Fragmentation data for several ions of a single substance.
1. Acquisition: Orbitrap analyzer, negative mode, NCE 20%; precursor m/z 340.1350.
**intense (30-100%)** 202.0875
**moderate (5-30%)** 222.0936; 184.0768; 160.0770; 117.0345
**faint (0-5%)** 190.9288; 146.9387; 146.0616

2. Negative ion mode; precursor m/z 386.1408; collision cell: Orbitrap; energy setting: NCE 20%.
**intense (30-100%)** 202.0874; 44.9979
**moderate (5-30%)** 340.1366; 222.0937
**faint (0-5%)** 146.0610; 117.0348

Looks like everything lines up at 341.1423 from 340.1350 as [M-H]-, 341.1426 from 386.1408 as [M+HCOO]- neutral.
1. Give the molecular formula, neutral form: C20H20FNO3
2. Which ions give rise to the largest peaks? from the [M-H]- precursor, 222.0936 C12H13FNO2-, 202.0875 C12H12NO2-, 184.0768 C12H10NO-, 160.0770 C10H10NO-, 117.0345 C8H5O-
3. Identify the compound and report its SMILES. CC(O)(CNC(=O)CCc1ccccc1F)c1cc2ccccc2o1
